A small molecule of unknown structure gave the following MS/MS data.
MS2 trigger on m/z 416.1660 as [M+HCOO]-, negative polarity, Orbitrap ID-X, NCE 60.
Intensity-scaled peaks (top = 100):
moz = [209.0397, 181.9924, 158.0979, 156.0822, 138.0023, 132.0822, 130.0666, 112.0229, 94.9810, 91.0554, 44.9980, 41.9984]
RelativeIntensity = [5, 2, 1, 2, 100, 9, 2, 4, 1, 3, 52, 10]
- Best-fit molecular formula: C20H25N3O2S
- Structure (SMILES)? CCNC(=O)c1cc(NC(=O)N2CCCC2c2cccc(C)c2)c(C)s1
